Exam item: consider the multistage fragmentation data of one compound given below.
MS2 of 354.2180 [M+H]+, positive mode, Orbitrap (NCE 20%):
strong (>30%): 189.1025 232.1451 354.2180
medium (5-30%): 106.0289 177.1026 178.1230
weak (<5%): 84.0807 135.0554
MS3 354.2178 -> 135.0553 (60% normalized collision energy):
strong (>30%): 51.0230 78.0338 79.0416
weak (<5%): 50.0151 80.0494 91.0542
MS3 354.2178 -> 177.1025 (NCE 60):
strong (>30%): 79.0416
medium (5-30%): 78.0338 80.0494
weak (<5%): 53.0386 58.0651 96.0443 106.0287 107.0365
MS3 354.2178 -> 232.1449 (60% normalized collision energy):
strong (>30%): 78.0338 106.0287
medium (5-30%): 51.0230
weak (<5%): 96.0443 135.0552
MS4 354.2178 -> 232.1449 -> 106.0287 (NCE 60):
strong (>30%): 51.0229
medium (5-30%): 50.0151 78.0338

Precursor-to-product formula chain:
C21H28N3O2+ -(C14H21NO)-> C7H7N2O+
C21H28N3O2+ -(C11H15NO)-> C10H13N2O+
C21H28N3O2+ -(C8H10O)-> C13H18N3O+ -(C7H14N2)-> C6H4NO+
Formula	C21H27N3O2
Smiles	Cc1ccc(C)c(OCCNC2CCN(C(=O)c3ccncc3)CC2)c1
